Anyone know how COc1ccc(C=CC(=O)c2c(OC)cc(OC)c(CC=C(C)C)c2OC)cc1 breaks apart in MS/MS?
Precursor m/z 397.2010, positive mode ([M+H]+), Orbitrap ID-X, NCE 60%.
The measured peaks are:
```text
91.0541 ... 1000
107.0492 ... 168
115.0543 ... 209
117.0700 ... 194
132.0572 ... 183
147.0808 ... 460
161.0602 ... 126
165.0551 ... 151
```
